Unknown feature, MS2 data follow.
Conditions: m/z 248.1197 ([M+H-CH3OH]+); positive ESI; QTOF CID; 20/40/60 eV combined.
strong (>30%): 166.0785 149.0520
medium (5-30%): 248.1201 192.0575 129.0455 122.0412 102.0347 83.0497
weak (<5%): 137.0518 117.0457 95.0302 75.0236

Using [M+H-CH3OH]+, the arithmetic 248.1197 + 31.0189 gives 279.1386 Da for M.
Searched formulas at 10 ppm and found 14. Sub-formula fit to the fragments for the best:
C15H22NO2P -0.6 ppm, 91%
C14H18FN3O2 +1.2 ppm, 100%
C17H17N3O +5.3 ppm, 41%
C7H15F2N9O +6.7 ppm, 94%
C9H21N5O3S +7.6 ppm, 90%
Highest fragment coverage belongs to C14H18FN3O2, which deviates by +1.2 ppm and has RDBE 7.
Subformula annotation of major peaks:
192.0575 C9H7FN3O+, loss of C4H8
166.0785 C8H9FN3+, loss of C5H6O
149.0520 C8H6FN2+, loss of C5H9NO
137.0518 C7H6FN2+, loss of C6H9NO
83.0497 C5H7O+, loss of C8H8FN3
Annotation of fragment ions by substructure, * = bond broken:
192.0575 *C(=O)NCc1nc2c(F)cccc2[nH]1
166.0785 *NCc1nc2c(F)cccc2[nH]1
149.0520 *Cc1nc2c(F)cccc2[nH]1
137.0518 *c1nc2c(F)cccc2[nH]1
What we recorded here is N-[(4-fluoro-1H-1,3-benzodiazol-2-yl)methyl]-3-methoxy-3-methylbutanamide, with formula C14H18FN3O2 and SMILES COC(C)(C)CC(=O)NCc1nc2c(F)cccc2[nH]1.
